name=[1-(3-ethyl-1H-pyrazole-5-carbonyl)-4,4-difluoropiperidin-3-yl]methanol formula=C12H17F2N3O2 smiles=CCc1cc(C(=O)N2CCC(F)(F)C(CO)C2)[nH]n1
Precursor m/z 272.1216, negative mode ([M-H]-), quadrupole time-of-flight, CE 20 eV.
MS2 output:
95.0615, 37 "C5H7N2-" | 138.0675, 38 "C6H8N3O-" | 175.0877, 21 "C10H11N2O-" |
202.0988, 703 "C11H12N3O-" | 214.0986, 166 "C12H12N3O-" | 222.1048, 191 "C11H13FN3O-" |
232.1093, 280 "C12H14N3O2-" | 234.1050, 280 "C12H13FN3O-" | 252.1153, 999 "C12H15FN3O2-" |
272.1215, 547 "C12H16F2N3O2-"
